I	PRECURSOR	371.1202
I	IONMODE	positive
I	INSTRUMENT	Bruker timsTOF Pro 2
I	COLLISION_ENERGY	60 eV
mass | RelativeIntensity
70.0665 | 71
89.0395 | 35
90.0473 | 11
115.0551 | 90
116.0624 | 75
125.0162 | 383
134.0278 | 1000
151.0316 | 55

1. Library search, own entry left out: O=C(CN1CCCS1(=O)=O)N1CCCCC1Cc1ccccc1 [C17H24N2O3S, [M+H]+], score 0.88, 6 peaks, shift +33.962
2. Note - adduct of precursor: [M+H]+
3. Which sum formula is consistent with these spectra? C17H23ClN2O3S
4. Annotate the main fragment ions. 151.0316 C9H8Cl+; 134.0278 C4H8NO2S+; 116.0624 C9H8+; 115.0551 C9H7+; 70.0665 C4H8N+
5. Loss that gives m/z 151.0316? C8H16N2O3S
6. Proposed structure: O=S1(=O)CCCN1CC(=O)N1CCCCCC1c1ccc(Cl)cc1
